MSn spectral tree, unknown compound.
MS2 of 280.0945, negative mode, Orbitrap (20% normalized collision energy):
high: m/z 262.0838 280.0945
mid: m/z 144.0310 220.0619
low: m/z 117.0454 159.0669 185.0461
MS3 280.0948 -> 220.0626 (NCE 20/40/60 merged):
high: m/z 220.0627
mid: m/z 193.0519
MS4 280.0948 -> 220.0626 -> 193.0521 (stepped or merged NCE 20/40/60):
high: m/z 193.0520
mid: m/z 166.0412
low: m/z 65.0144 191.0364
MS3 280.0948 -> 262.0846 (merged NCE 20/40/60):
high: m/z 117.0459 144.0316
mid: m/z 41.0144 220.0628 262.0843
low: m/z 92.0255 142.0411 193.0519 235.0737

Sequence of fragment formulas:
C13H10N7O- -(CH4N2O)-> C12H6N5- -(CHN)-> C11H5N4-
C13H10N7O- -(H2O)-> C13H8N7-
ADDUCT: [M-H]-
FORMULA: C13H11N7O
SMILES: Nc1nccnc1C(=O)Nc1ccccc1-c1ncn[nH]1
